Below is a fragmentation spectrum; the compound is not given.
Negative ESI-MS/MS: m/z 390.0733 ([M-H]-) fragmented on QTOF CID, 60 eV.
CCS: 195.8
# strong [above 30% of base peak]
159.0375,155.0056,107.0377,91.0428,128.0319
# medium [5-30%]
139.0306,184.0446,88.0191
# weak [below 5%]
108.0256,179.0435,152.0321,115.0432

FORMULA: C18H15F2N3O3S
SMILES: CCS(=O)(=O)c1ccc(NC(=O)c2cnn(-c3ccc(F)cc3F)c2)cc1
NAME: 1-(2,4-difluorophenyl)-N-[4-(ethanesulfonyl)phenyl]-1H-pyrazole-4-carboxamide
